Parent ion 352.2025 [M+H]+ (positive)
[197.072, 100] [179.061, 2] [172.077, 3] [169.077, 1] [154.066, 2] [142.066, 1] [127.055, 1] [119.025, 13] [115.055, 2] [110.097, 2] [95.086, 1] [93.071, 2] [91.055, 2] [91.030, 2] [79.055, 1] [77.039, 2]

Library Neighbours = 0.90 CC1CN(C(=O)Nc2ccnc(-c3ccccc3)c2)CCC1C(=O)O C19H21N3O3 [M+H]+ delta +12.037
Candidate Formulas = C13H27ClFN7O (+0.7 ppm), C21H25N3O2 (+1.6 ppm), C14H30FN5S2 (+7.3 ppm), C15H30ClN3O4 (+7.8 ppm), C16H23F2N7 (-8.8 ppm); 34 CHNOPSFCl formulas within 10 ppm
Formula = C21H25N3O2
Fragments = 197.072 C12H9N2O+; 119.025 C6H3N2O+
Smiles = O=C(Nc1ccnc(-c2ccccc2)c1)N1CCCC2(CCOCC2)C1
Instrument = Bruker timsTOF Pro 2
Collision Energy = 60 eV
Ccs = 191.9
